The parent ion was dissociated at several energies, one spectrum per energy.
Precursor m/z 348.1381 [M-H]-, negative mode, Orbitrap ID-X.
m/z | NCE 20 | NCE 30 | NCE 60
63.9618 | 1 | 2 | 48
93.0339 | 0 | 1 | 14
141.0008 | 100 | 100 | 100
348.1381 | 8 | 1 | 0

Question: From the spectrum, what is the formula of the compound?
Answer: C17H23N3O3S
Question: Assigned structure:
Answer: Cc1cc(NC(=O)CCCS(=O)(=O)c2ccccc2)n(C(C)C)n1
